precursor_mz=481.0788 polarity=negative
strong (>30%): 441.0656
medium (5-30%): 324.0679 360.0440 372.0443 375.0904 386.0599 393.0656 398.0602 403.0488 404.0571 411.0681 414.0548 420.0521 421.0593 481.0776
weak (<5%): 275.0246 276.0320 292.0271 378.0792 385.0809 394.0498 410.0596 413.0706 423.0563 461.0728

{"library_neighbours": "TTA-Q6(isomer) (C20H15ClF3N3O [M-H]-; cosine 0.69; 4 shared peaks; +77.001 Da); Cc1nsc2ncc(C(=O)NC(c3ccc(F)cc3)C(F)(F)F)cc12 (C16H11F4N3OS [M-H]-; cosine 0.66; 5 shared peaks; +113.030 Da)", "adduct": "[M-H]-", "formula": "C23H14ClF3N6O", "precursor_ion": "C23H13ClF3N6O-", "fragments": "461.0728 C23H12ClF2N6O-, 441.0656 C23H11ClFN6O-, 421.0593 C23H10ClN6O-, 413.0706 C22H11ClFN6-, 394.0498 C22H9ClN5O-, 393.0656 C22H10ClN6-", "rdbe": "18", "smiles": "[O-][n+]1cccc(-c2nc3c(Cl)cccc3cc2C(Nc2ncnc3cccnc23)C(F)(F)F)c1", "name": "Seletalisib", "instrument": "Orbitrap ID-X, MSn scans merged into one pseudo-MS2", "collision_energy": "NCE 20/30/40/60 merged"}
